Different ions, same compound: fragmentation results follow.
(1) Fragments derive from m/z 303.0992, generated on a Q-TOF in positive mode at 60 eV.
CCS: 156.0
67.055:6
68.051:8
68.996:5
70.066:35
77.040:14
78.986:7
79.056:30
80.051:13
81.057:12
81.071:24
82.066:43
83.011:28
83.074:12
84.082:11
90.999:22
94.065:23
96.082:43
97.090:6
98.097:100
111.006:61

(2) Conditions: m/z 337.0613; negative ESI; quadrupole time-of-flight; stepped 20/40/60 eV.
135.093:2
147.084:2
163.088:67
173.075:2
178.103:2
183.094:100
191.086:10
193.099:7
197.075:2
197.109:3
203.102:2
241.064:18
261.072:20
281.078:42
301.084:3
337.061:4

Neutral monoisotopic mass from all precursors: 302.0919 from 303.0992 as [M+H]+, 302.0919 from 337.0613 as [M+Cl]-.
Question: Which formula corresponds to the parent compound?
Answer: C10H17F3N2O3S
Question: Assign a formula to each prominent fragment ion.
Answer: from the [M+H]+ precursor, 111.006 C3H2F3O+, 98.097 C6H12N+, 96.082 C6H10N+, 82.066 C5H8N+, 70.066 C4H8N+
Question: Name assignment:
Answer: N-{[1-(3,3,3-trifluoropropanoyl)piperidin-3-yl]methyl}methanesulfonamide
Question: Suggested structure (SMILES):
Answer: CS(=O)(=O)NCC1CCCN(C(=O)CC(F)(F)F)C1
